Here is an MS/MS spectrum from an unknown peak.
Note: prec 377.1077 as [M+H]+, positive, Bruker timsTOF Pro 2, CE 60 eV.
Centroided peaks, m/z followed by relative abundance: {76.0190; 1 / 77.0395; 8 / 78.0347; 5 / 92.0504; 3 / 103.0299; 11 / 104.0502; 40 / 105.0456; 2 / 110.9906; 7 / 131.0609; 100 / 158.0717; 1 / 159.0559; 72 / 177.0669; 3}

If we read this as [M+H]+, the neutral should be 377.1077 - 1.0073 = 376.1004 Da.
formula_candidates=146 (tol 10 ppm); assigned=C20H16N4O2S; error=+2.7 ppm; rdbe=15
Breaking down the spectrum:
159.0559 C9H7N2O+, loss of C11H10N2OS
131.0609 C8H7N2+, loss of C12H10N2O2S
110.9906 C5H3OS+, loss of C15H14N4O
104.0502 C7H6N+, loss of C13H11N3O2S
103.0299 C6H3N2+, loss of C14H14N2O2S
92.0504 C6H6N+, loss of C14H11N3O2S
77.0395 C6H5+, loss of C14H12N4O2S; phenyl
Annotation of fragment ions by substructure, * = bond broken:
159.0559 *C(=O)c1cn2c(C)cccc2n1
131.0609 *c1cn2c(C)cccc2n1
110.9906 *C(=O)c1cccs1
103.0299 *Nc1cccc(N*)c1
All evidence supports C20H16N4O2S with the connectivity Cc1cccc2nc(C(=O)Nc3cccc(NC(=O)c4cccs4)c3)cn12.
